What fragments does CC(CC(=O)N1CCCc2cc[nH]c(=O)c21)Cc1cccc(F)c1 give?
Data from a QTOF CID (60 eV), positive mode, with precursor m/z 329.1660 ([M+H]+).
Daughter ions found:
[123.056, 100%]
[151.087, 91%]
[133.076, 66%]
[109.045, 34%]
[95.061, 30%]
[106.065, 8%]
[105.045, 7%]
[125.070, 6%]
CCS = 171.2
